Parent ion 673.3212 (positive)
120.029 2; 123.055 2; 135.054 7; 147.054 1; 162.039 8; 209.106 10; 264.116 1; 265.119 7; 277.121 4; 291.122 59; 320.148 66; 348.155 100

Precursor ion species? [2M+Na]+. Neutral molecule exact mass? 325.1651. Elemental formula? C16H19N7O. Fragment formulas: 348.155 C16H19N7NaO+; 209.106 C12H14N2Na+; 162.039 C4H5N5NaO+; 135.054 C5H8N2NaO+. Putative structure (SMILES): Cn1nnc(CNC(=O)N2CCCn3c(cc4ccccc43)C2)n1. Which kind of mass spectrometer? Bruker timsTOF Pro 2. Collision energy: 60 eV. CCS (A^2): 242.4.
